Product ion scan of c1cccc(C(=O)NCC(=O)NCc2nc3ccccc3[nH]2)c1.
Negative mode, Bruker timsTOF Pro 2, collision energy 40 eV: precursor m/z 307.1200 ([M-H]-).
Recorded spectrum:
strong (>30%): 146.0724 [C8H8N3-]
medium (5-30%): 159.0555 [C9H7N2O-] 130.0537 [C8H6N2-] 117.0462 [C7H5N2-]
weak (<5%): 177.0669 [C9H9N2O2-] 160.0404 [C9H6NO2-] 134.0622 [C8H8NO-] 116.0505 [C8H6N-]
Ion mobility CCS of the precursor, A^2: 172.0
